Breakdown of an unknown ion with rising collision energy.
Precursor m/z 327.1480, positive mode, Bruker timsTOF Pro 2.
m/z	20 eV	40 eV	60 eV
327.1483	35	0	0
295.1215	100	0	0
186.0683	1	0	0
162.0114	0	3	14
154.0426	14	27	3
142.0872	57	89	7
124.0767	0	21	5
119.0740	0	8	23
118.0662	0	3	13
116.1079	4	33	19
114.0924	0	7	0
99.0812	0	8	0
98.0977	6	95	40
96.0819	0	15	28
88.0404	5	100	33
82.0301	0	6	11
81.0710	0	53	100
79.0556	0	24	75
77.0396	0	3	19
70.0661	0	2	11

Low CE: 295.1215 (C15H20ClN2O2+) most intense. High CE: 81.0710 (C6H9+) most intense.
Question: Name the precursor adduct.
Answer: [M+H]+
Question: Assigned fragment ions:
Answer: 295.1215 C15H20ClN2O2+; 162.0114 C9H5ClN+; 154.0426 C8H9ClN+; 142.0872 C7H12NO2+; 124.0767 C7H10NO+; 119.0740 C8H9N+; 118.0662 C8H8N+; 116.1079 C6H14NO+
Question: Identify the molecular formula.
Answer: C16H23ClN2O3
Question: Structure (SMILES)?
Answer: COC(CNC(=O)N1CCCC(CO)C1)c1cccc(Cl)c1
